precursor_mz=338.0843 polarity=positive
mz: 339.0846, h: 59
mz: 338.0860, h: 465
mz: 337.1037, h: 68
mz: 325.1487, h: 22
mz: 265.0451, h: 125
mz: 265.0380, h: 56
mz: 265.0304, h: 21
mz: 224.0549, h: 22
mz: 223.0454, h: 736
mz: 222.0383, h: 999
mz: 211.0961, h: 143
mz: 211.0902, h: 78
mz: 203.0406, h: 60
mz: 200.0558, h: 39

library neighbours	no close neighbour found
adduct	[M+Na]+
formula	C12H12F3N5O2
smiles	CCONC(=O)Nc1cn(-c2ccccc2C(F)(F)F)nn1
instrument	Bruker timsTOF Pro 2
collision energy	20 eV
ccs	177.6
